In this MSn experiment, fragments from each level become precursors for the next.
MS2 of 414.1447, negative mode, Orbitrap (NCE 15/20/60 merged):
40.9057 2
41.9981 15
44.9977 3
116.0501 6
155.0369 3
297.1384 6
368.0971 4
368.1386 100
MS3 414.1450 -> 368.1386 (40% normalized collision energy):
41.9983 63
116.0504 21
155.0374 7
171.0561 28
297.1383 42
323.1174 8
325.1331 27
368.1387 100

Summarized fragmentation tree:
C24H20N3O4- -(CH2O2)-> C23H18N3O2-
Ion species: [M+HCOO]-
Which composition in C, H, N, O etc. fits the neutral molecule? C23H19N3O2
State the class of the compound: Organoheterocyclic compounds > Indoles and derivatives > Indoles
Compound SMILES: C1CCc2cccc3c(C4C(=O)NC(=O)C4c4c[nH]c5ccccc45)cn1c23
Give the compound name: Tivantinib
